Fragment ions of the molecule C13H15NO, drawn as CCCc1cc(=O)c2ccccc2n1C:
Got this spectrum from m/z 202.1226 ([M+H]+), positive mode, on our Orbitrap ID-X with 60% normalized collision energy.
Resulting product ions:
big peaks, >30%: 173.084 [C11H11NO+]
mid-size peaks, 5-30%: 131.049, 132.057, 144.081 [C10H10N+], 158.060 [C10H8NO+], 172.076 [C11H10NO+], 202.123 [C13H16NO+]
small peaks, <5%: 104.062, 130.065 [C9H8N+], 160.076 [C10H10NO+]
